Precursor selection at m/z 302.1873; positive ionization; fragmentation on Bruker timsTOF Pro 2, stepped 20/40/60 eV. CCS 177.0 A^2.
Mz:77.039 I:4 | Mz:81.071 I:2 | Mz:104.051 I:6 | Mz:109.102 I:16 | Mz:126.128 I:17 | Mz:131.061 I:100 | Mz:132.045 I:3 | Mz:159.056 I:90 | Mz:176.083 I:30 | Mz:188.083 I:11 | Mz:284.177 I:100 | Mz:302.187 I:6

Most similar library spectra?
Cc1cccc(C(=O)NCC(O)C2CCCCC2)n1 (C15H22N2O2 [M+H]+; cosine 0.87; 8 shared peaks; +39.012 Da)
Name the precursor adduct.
[M+H]+
Which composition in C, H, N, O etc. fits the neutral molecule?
C17H23N3O2
Fragmentation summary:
284.177 C17H22N3O+, 176.083 C9H10N3O+, 159.056 C9H7N2O+, 131.061 C8H7N2+, 126.128 C8H16N+
Which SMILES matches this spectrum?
O=C(Cc1ccc2[nH]ncc2c1)NCCC1CCCCC1O
